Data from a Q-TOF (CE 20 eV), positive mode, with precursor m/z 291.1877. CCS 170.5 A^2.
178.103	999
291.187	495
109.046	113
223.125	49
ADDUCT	[M+H]+
CANDIDATE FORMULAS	C17H23FN2O (+3.4 ppm), C7H21F3N8O (+4.8 ppm), C12H23F5N2 (+7.9 ppm), C12H26N4O2S (+9.6 ppm); 13 CHNOPSFCl formulas within 10 ppm
FORMULA	C17H23FN2O
PRECURSOR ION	C17H24FN2O+
FRAGMENTS	223.125 C12H16FN2O+, 178.103 C11H13FN+, 109.046 C7H6F+
SMILES	C1CC1C(C)NC(=O)C1CCCN1Cc1ccc(F)cc1
